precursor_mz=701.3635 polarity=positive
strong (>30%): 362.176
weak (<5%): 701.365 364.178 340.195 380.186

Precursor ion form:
[2M+Na]+
Deduce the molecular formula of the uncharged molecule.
C18H29NO3S
Fragment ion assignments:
362.176 C18H29NNaO3S+
Which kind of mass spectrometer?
Bruker timsTOF Pro 2
Energy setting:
20 eV
CCS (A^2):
270.0
